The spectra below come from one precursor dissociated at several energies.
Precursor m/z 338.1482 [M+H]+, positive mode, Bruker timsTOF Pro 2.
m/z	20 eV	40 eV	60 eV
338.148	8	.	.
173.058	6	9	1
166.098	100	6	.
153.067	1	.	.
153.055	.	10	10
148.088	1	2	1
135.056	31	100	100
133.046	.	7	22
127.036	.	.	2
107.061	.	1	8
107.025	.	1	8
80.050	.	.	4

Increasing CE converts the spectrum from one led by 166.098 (C8H12N3O+) to one led by 135.056 (C7H7N2O+).
{"fragments": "166.098 C8H12N3O+; 135.056 C7H7N2O+", "formula": "C17H18F3N3O", "smiles": "FC(F)(F)c1ccc(C(C)N(C)C(=O)c2cn3c(n2)CCC3)cc1"}
